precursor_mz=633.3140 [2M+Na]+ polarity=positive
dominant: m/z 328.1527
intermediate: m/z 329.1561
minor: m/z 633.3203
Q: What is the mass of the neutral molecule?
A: 305.1627
Q: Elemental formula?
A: C17H23NO4
Q: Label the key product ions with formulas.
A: 328.1527 C17H23NNaO4+
Q: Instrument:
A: Bruker timsTOF Pro 2
Q: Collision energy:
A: 20 eV
Q: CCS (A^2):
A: 242.3
